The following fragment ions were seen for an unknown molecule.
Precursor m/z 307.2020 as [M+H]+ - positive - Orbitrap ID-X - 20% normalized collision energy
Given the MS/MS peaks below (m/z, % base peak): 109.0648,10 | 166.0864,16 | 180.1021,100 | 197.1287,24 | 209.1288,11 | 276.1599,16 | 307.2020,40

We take [M+H]+, so the intact neutral weighs 307.2020 - 1.0073 = 306.1947 Da.
Candidates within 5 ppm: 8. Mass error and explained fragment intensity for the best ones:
C10H26N8OS -1.0 ppm, 15%
C17H26N2O3 +1.2 ppm, 100%
C15H28F2N2S +2.0 ppm, 9%
C12H27ClN6O +4.0 ppm, 6%
C11H27N6O2P +4.6 ppm, 19%
Fragment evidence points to C17H26N2O3; deviation +1.2 ppm, 6 rings plus double bonds.
Working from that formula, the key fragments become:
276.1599 C16H22NO3+, loss of methylamine (CH5N)
209.1288 C11H17N2O2+, loss of C6H10O
197.1287 C10H17N2O2+, loss of C7H10O
180.1021 C10H14NO2+, loss of C7H13NO
166.0864 C9H12NO2+, loss of C8H15NO
Each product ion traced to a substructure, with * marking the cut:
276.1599 *CCN(CCC1(*)CCOCC1)C(=O)c1ccc(CC)o1
209.1288 *C(=O)N1CCN(C)C2(CCOCC2)CC1
197.1287 *C(=O)N1CCN(*)C2(CCOCC2)CC1
Compound: CCc1ccc(C(=O)N2CCN(C)C3(CCOCC3)CC2)o1; Formula: C17H26N2O3
